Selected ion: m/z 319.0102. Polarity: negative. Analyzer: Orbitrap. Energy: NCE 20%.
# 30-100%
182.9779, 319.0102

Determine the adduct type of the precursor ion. [M-H]-
Empirical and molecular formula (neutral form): C15H10ClFN2OS
Count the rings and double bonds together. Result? 11
Deduced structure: O=C(Cc1ccc(F)cc1)Nc1nc2c(Cl)cccc2s1
